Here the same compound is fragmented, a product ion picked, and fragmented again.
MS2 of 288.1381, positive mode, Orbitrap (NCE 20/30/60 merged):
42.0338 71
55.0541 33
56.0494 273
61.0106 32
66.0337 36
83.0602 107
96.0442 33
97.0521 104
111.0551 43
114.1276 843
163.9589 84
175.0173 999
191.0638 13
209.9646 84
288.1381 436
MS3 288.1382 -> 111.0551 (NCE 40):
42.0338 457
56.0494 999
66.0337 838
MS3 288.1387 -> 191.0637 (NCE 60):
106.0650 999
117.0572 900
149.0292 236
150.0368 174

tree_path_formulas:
C12H22N3O3S+ -(C7H15NO2S)-> C5H7N2O+
ADDUCT: [M+H]+
FORMULA: C12H21N3O3S
SMILES: CCC1CCN(S(=O)(=O)NCc2ocnc2C)CC1
